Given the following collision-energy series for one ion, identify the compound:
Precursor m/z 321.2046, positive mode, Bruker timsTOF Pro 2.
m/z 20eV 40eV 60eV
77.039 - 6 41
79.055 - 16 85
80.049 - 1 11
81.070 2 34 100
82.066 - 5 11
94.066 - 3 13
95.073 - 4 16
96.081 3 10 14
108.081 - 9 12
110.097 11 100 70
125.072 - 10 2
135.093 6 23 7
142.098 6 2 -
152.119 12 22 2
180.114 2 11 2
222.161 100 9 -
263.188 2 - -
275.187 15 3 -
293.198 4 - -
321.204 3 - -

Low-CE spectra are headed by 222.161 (C12H20N3O+); high-CE spectra are headed by 81.070 (C6H9+).
Which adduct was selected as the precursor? [M+H]+
Annotate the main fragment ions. 222.161 C12H20N3O+; 180.114 C9H14N3O+; 152.119 C8H14N3+; 135.093 C8H11N2+; 125.072 C6H9N2O+; 110.097 C7H12N+; 108.081 C7H10N+; 96.081 C6H10N+
Molecular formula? C15H24N6O2
Structure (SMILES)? CC(C)c1nc(CNC2CCCCC2n2cc(CO)nn2)no1
